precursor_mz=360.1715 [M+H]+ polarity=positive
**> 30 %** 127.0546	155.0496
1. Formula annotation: C22H21N3O2
2. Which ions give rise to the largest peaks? 155.0496 C11H7O+, 127.0546 C10H7+
3. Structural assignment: O=C(Nc1ccccn1)C1CCCN(C(=O)c2cccc3ccccc23)C1
4. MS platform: Bruker timsTOF Pro 2
5. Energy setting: 40 eV
6. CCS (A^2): 183.8
